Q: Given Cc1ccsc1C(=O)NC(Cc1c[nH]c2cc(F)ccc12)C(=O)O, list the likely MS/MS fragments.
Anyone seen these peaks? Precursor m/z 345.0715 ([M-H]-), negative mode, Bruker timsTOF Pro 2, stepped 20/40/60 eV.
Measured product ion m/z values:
70.9965[3]; 97.0121[28] [C5H5S-]; 134.0412[10] [C8H5FN-]; 140.0169[3] [C6H6NOS-]; 148.0571[3] [C9H7FN-]; 154.0329[8] [C7H8NOS-]; 160.0569[2] [C10H7FN-]; 180.0116[3] [C8H6NO2S-]; 198.0229[32] [C8H8NO3S-]; 203.0626[9] [C11H8FN2O-];
301.0826[24] [C16H14FN2OS-]; 345.0720[100] [C17H14FN2O3S-]
